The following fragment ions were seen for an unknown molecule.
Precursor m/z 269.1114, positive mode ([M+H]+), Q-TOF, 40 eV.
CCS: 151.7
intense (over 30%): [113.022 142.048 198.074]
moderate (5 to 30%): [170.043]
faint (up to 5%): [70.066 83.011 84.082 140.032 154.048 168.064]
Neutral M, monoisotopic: 268.1035
Annotation, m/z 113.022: C3H4F3O+
State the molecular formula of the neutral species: C10H15F3N2O3
What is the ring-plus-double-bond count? 3
2D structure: CC1C(=O)NCCCN1C(=O)COCC(F)(F)F
